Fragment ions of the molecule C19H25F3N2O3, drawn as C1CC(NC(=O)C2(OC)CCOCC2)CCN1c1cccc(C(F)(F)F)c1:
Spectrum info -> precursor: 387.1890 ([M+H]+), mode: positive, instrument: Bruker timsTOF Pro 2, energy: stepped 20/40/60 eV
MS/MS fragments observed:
[
387.1899/98.5
355.1635/12.1
325.1531/28.0
228.1004/100.0
226.0846/19.2
200.0690/13.0
174.0533/9.5
172.0376/9.6
145.0268/2.7
115.0760/10.0
85.0656/7.3
83.0501/2.3
]
Ion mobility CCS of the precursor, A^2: 191.2
